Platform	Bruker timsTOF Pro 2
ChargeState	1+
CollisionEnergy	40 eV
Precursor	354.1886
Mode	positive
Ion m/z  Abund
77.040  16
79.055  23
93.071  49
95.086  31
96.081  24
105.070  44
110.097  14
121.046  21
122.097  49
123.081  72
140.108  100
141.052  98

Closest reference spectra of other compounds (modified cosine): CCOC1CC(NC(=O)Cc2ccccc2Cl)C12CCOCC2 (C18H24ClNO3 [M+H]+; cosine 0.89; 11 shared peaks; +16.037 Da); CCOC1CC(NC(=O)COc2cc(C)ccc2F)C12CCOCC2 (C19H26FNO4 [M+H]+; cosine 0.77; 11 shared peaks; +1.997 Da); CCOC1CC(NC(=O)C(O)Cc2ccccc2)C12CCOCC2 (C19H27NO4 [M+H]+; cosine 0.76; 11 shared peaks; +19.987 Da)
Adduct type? [M+H]+
Determine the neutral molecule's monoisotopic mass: 353.1803
Which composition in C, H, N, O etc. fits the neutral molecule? C19H25F2NO3
Which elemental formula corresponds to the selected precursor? C19H26F2NO3+
Structural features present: amide; benzene ring; aryl fluoride
Enter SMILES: N(C(=O)CCc1cc(F)ccc1F)C1CC(OCC)C12CCOCC2
Record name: 3-(2,5-difluorophenyl)-N-[(1R,3R)-3-ethoxy-7-oxaspiro[3.5]nonan-1-yl]propanamide
